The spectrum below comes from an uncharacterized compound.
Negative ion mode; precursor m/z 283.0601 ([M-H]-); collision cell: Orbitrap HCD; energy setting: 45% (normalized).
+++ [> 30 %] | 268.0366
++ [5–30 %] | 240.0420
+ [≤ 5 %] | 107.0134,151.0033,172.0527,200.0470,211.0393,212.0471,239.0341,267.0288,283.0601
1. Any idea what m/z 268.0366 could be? C15H8O5-
2. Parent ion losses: CH3 (a methyl radical) to 268.0366
3. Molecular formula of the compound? C16H12O5
4. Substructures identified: phenol, methoxy, benzene ring
5. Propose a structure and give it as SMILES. COc1ccc(-c2cc(=O)c3c(O)cc(O)cc3o2)cc1
6. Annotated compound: acacetin
7. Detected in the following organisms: Ginkgo biloba, Carthamus tinctorius and others
